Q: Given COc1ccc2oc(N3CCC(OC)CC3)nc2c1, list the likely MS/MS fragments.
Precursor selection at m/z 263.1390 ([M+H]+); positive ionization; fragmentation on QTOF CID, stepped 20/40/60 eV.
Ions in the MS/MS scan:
{263.1405/100 [C14H19N2O3+]; 177.0669/56 [C9H9N2O2+]; 231.1137/41 [C13H15N2O2+]; 203.0826/19 [C11H11N2O2+]; 162.0439/16 [C8H6N2O2+]; 134.0245/6 [C7H4NO2+]; 188.0600/6 [C10H8N2O2+]; 163.0571/5}
CCS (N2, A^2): 160.5
